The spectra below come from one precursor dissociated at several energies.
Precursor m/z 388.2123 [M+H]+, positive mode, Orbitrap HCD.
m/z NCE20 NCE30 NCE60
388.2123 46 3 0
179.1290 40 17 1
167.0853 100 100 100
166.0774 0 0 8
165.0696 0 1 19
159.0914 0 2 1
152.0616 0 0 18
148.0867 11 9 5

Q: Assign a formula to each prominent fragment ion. 179.1290 C9H15N4+, 167.0853 C13H11+, 165.0696 C13H9+, 148.0867 C8H10N3+
Give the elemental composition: C23H25N5O
Name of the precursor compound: 1-(diphenylmethyl)-3-methyl-3-[1-(6-methylpyridazin-3-yl)azetidin-3-yl]urea
Which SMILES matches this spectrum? Cc1ccc(N2CC(N(C)C(=O)NC(c3ccccc3)c3ccccc3)C2)nn1
